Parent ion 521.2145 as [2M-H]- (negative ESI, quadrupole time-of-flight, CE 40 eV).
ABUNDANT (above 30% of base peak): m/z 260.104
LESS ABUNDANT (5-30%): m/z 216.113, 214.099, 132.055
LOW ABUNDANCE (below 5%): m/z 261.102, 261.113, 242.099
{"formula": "C13H15N3O3", "smiles": "OC(=O)C1(O)CCCN(c2ccc(C#N)c(C)n2)C1"}
